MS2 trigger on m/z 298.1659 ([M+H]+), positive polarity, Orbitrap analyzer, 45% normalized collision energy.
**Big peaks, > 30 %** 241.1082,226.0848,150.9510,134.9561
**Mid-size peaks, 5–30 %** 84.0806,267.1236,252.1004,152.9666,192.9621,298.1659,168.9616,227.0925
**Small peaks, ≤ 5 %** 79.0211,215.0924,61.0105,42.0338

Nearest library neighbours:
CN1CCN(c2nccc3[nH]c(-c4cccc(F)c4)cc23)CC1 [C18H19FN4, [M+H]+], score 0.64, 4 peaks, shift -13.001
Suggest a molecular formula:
C16H19N5O
Best-matching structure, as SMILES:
CN1CCN(c2cc3c(nn2)Oc2ccccc2N3C)CC1
What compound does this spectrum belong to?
Pipofezine
